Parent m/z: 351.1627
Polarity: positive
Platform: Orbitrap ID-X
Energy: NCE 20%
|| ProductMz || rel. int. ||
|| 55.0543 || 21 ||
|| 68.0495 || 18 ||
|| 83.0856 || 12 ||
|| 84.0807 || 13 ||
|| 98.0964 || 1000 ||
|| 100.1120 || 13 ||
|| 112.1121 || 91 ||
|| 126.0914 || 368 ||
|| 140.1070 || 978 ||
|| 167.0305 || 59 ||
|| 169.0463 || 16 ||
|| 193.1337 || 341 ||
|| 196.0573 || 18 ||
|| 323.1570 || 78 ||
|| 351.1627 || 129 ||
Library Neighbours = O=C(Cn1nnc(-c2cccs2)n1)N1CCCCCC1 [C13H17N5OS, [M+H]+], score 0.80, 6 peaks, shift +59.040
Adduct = [M+H]+
Formula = C17H20F2N4O2
Fragments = 140.1070 C8H14NO+; 126.0914 C7H12NO+; 112.1121 C7H14N+; 98.0964 C6H12N+
Rdbe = 9
Groups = amide, benzene ring, piperidine, aryl fluoride
Smiles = N1(C(=O)Cn2cc(COc3cc(F)cc(F)c3)nn2)CCCCC1C
